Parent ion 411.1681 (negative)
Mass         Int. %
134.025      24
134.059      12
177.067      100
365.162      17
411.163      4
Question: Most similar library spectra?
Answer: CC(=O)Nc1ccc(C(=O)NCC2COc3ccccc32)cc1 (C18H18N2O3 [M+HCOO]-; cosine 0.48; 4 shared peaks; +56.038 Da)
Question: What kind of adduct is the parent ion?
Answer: [M+HCOO]-
Question: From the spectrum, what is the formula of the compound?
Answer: C20H22N4O3
Question: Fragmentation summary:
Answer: 365.162 C20H21N4O3-, 177.067 C9H9N2O2-, 134.059 C8H8NO-, 134.025 C7H4NO2-
Question: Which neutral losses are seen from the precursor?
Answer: CH2O2 (formic acid from the adduct) to 365.162
Question: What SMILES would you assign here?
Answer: O=C(NCCN1Cc2ccccc2C1)NCCn1c(=O)oc2ccccc21
Question: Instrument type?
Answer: Bruker timsTOF Pro 2
Question: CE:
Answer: 20/40/60 eV combined
Question: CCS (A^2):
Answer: 196.9
